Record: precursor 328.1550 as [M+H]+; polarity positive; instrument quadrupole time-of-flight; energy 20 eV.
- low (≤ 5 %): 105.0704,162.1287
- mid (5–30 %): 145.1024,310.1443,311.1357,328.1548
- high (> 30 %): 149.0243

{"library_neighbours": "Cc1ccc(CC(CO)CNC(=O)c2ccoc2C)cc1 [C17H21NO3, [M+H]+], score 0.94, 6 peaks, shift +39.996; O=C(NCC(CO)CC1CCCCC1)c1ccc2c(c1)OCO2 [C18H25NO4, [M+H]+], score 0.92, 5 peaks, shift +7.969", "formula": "C19H21NO4", "fragments": "310.1443 C19H20NO3+, 162.1287 C11H16N+, 149.0243 C8H5O3+, 145.1024 C11H13+", "smiles": "c1cc(CC(CO)CNC(=O)c2ccc3c(c2)OCO3)ccc1C"}
